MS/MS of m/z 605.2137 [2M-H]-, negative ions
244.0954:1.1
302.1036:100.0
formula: C16H17NO5
precursor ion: C32H33N2O10-
smiles: Cc1cc(C(=O)NCc2cccc(OCC(=O)O)c2)c(C)o1
instrument: Bruker timsTOF Pro 2
collision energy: 20 eV
ccs: 234.3
